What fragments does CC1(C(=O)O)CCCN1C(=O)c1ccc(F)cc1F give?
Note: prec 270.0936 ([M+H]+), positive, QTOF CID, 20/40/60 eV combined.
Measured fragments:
Product m/z:
84.081; 113.020; 141.015; 224.089; 270.094
I(rel):
7; 36; 100; 33; 4
assignment:
C5H10N+; C6H3F2+; C7H3F2O+; C12H12F2NO+; C13H14F2NO3+
